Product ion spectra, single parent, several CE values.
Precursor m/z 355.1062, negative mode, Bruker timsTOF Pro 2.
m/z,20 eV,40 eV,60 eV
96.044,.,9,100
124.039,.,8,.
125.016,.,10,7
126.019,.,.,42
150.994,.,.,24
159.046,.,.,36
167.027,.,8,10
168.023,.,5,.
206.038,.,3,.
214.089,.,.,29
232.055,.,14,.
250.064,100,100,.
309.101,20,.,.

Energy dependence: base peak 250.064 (C13H13ClNO2-) at low CE -> 96.044 (C5H6NO-) at high CE.
{"adduct": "[M+HCOO]-", "fragments": "309.101 C15H18ClN2O3-, 250.064 C13H13ClNO2-, 232.055 C13H11ClNO-, 214.089 C13H12NO2-, 150.994 C8H4ClO-, 126.019 C5H4NO3-, 125.016 C7H6Cl-, 96.044 C5H6NO-", "formula": "C15H19ClN2O3", "smiles": "c1c(Cl)ccc(C)c1C(=O)N1CCCC(O)(CC(N)=O)C1"}
